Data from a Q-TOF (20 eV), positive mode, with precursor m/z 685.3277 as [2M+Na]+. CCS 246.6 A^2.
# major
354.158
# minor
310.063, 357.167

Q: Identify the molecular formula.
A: C21H21N3O
